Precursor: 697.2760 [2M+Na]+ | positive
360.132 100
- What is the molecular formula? C19H19N3O3
- Which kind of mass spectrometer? Bruker timsTOF Pro 2
- Which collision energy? 20/40/60 eV combined
- Collision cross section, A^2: 260.6
